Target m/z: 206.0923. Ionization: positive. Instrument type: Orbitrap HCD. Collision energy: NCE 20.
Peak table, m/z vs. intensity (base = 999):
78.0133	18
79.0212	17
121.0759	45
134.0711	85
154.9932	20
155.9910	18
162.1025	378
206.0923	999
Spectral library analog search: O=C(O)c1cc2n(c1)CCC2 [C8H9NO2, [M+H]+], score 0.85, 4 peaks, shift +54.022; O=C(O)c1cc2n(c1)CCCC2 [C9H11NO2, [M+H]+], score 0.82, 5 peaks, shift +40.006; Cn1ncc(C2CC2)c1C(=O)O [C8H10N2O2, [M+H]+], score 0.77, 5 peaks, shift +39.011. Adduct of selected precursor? [M+NH4]+. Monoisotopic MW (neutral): 188.0586. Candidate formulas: C10H8N2O2 (-0.5 ppm), C7H12ClF3 (+2.7 ppm), C5H9ClN6 (+4.0 ppm). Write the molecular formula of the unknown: C10H8N2O2. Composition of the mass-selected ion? C10H12N3O2+. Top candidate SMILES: O=C(O)c1ccc(-c2cnc[nH]2)cc1. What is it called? 4-(1H-Imidazol-4-yl)benzoic Acid.
